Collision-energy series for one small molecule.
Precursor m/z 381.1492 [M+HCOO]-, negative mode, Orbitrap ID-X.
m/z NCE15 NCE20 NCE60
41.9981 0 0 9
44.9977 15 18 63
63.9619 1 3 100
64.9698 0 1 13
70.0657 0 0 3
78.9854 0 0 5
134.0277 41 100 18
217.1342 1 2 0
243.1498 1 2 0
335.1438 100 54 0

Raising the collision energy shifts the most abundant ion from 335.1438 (C17H23N2O3S-) to 63.9619 (O2S-).
Question: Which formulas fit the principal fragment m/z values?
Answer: 335.1438 C17H23N2O3S-, 134.0277 C4H8NO2S-, 64.9698 HO2S-, 63.9619 O2S-
Question: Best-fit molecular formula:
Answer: C17H24N2O3S
Question: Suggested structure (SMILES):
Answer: O=C(NC(c1ccccc1)C1CCCC1)N1CCS(=O)(=O)CC1
